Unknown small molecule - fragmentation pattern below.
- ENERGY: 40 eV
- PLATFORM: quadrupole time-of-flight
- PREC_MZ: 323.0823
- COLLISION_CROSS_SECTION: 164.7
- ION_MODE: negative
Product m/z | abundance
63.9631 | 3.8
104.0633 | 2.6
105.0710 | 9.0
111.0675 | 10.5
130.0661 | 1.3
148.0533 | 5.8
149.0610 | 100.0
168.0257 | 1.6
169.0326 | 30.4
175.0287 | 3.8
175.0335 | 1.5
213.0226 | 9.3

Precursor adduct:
[M-H]-
Q: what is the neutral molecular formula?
C13H16N4O4S
Proposed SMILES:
Cc1cc(C)c(S(=O)(=O)Nc2nnn(C)c2C)cc1C(=O)O
Putative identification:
5-[(1,5-dimethyl-1H-1,2,3-triazol-4-yl)sulfamoyl]-2,4-dimethylbenzoic acid
